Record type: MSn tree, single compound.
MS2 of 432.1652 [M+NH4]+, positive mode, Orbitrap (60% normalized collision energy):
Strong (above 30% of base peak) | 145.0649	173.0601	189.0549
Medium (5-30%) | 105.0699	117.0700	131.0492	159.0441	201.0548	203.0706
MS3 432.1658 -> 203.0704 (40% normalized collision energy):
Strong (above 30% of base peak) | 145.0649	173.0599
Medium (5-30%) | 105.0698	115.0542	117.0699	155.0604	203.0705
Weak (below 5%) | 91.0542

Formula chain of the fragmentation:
C22H26NO8+ -(C10H15NO5)-> C12H11O3+
Formula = C22H22O8
Class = Lignans, neolignans and related compounds / Lignan lactones
Name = beta-Peltatin
Smiles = COc1cc(C2c3cc4c(c(O)c3CC3COC(=O)C32)OCO4)cc(OC)c1OC
